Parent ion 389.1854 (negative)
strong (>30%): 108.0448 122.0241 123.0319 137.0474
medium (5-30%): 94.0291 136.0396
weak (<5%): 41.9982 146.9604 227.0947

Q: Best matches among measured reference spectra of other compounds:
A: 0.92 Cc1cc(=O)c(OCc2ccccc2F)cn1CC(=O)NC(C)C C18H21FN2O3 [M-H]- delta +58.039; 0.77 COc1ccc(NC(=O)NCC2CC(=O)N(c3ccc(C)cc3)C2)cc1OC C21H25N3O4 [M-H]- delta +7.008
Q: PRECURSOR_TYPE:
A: [M-H]-
Q: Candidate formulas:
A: C13H28F2N4O7 (+0.2 ppm), C17H31N2O6P (+1.8 ppm), C12H23F5N8O (+3.0 ppm), C13H32Cl2N6O3 (+3.5 ppm), C24H26N2O3 (-4.3 ppm); 41 CHNOPSFCl formulas within 5 ppm
Q: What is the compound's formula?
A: C24H26N2O3
Q: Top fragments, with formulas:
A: 137.0474 C7H7NO2-, 123.0319 C6H5NO2-, 122.0241 C6H4NO2-
Q: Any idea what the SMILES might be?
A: Cc1ccc(COc2cn(CC(=O)NCCc3ccccc3)c(C)cc2=O)cc1
Q: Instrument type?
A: Orbitrap ID-X
Q: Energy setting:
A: NCE 60%
